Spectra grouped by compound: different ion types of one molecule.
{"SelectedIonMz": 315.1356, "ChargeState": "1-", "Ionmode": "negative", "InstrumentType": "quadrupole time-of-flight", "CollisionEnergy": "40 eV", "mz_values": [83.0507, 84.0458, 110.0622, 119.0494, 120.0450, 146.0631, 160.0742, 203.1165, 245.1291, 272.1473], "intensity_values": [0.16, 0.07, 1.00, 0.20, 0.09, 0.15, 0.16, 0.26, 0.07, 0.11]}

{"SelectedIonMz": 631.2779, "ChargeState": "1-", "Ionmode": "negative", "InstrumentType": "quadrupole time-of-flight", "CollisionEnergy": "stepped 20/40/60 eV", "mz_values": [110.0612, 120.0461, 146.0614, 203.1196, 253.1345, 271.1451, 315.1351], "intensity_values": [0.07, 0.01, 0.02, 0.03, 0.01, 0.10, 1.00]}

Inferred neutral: 316.1429 from 315.1356 as [M-H]-, 316.1426 from 631.2779 as [2M-H]-
FORMULA: C17H20N2O4
FRAGMENTS: from the [M-H]- precursor, 146.0631 C9H8NO-, 120.0450 C7H6NO-, 119.0494 C8H7O-, 110.0622 C6H8NO-, 83.0507 C5H7O-
SMILES: O=C(O)c1cccc(C(=O)N2CCCN(C(=O)C3CC3)CC2)c1
